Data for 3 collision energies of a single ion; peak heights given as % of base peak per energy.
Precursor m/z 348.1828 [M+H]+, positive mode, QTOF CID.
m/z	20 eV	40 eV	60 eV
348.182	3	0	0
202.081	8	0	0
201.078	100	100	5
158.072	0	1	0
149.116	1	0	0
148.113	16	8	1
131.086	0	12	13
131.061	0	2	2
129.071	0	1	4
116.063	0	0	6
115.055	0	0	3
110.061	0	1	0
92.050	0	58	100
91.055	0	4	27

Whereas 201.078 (C10H9N4O+) is the most intense fragment under gentle conditions, 92.050 (C6H6N+) prevails under harsh ones.
Fragments: 201.078 C10H9N4O+, 148.113 C10H14N+, 131.086 C10H11+, 92.050 C6H6N+, 91.055 C7H7+
Formula: C20H21N5O
Smiles: O=C(Nc1ccnn1Cc1ccccn1)N1CCC(c2ccccc2)C1
